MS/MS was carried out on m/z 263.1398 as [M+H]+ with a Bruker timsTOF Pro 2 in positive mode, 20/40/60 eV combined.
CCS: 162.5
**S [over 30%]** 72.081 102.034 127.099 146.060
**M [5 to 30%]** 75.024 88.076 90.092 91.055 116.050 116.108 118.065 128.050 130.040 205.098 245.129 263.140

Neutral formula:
C14H18N2O3
Please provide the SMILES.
CC(Oc1cccc(C#N)c1)C(=O)N(C)C(C)CO
